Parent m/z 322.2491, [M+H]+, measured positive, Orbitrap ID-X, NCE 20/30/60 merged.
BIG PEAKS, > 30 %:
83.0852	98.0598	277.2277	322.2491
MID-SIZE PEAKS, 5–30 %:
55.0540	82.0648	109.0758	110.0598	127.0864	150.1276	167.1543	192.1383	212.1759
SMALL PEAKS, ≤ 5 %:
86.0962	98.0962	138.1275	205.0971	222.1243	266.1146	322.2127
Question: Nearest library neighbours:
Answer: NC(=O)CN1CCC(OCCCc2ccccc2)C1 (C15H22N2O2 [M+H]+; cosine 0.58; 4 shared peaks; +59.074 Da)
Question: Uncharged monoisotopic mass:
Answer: 321.2416
Question: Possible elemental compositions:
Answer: C18H31N3O2 (+0.6 ppm), C15H32FN3O3 (-2.9 ppm), C13H32ClN7 (+3.3 ppm), C16H36NO3P (-4.5 ppm); 5 CHNOPSFCl formulas within 5 ppm
Question: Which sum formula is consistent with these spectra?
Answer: C18H31N3O2
Question: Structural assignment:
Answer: C1CCCC(C(=O)N2CCC(C(N)=O)(N3CCCCC3)CC2)C1
Question: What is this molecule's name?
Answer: 1'-(cyclohexylcarbonyl)-1,4'-bipiperidine-4'-carboxamide
